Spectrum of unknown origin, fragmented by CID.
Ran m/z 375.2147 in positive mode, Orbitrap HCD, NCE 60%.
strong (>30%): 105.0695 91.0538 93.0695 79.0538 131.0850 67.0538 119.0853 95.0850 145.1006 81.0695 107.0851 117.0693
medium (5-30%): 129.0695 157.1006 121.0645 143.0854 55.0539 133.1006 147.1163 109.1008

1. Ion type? [M+H-H2O]+
2. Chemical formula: C22H32O6
3. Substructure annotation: ester; lactone; alcohol
4. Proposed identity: Blinin
5. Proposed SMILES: CC(=O)OCC12CCC(C)C(C)(CCC3=CC(=O)OC3)C1CC(O)C=C2CO
